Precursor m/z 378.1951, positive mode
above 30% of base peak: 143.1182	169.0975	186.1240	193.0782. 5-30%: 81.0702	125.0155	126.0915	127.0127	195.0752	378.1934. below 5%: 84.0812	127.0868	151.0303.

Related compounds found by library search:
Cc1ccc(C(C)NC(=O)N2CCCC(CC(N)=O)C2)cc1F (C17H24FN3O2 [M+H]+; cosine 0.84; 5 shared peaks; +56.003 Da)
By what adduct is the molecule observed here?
[M+H]+
Neutral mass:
377.1870
Determine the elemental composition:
C20H28ClN3O2
Class-specific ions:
125.0155 = chlorobenzyl; 84.0812 = tetrahydropyridinium (piperidine type)
Moieties:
amide; urea; benzene ring; piperidine; aryl chloride
Known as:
3-(1-acetylpiperidin-4-yl)-1-[(3-chlorophenyl)(cyclopentyl)methyl]urea
What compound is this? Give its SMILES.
CC(=O)N1CCC(NC(=O)NC(c2cccc(Cl)c2)C2CCCC2)CC1
MS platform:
Bruker timsTOF Pro 2
Collision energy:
20 eV
CCS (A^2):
189.1
